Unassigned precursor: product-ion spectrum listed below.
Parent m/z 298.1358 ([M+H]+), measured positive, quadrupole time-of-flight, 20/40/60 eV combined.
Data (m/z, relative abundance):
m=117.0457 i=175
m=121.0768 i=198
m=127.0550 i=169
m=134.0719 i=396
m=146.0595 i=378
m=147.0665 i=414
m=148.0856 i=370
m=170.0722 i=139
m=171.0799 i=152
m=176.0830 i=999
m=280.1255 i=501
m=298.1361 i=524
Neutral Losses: H2O (water) to 280.1255
Formula: C17H16FN3O
Smiles: Cc1ccnc(N2CC(O)CC2c2cccc(F)c2)c1C#N
